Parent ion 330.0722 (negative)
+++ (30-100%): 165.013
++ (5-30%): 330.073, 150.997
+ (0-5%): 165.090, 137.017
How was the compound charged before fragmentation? [M-H]-. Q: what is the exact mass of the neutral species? 331.0791. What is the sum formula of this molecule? C16H14FN3O2S. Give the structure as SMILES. O=C(Cn1cnc2ccsc2c1=O)NCCc1ccc(F)cc1. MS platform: Bruker timsTOF Pro 2. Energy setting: 20 eV. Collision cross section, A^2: 177.3.
